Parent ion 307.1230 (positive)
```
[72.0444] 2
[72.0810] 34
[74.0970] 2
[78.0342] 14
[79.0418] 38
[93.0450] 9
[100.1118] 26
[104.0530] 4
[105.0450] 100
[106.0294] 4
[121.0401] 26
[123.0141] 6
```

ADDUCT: [M+H]+
NEUTRAL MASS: 306.1150
FORMULA: C14H18N4O2S
PRECURSOR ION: C14H19N4O2S+
FRAGMENTS: 104.0530 C4H10NS+; 100.1118 C6H14N+; 79.0418 C5H5N+; 78.0342 C5H4N+; 72.0810 C4H10N+
SMILES: CCN(CC)C(=O)C(C)Sc1nnc(-c2ccncc2)o1
INSTRUMENT: Bruker timsTOF Pro 2
COLLISION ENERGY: 60 eV
CCS: 179.9
